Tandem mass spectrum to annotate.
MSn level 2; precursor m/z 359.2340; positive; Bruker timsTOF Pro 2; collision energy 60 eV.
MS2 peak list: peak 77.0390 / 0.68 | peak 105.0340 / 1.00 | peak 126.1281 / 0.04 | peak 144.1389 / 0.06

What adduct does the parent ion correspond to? [M+H]+
Elemental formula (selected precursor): C21H31N2O3+
Interpreted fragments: 144.1389 C8H18NO+; 126.1281 C8H16N+; 105.0340 C7H5O+; 77.0390 C6H5+
State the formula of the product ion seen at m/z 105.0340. C7H5O+
Elemental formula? C21H30N2O3
double_bond_equivalents: 8
Functional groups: amide, alcohol, benzene ring, piperidine, pyrrolidine
Tentative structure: CCCC1(CO)CCN(C(=O)C2CCN(C(=O)c3ccccc3)CC2)C1
Best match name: [1-(1-benzoylpiperidine-4-carbonyl)-3-propylpyrrolidin-3-yl]methanol
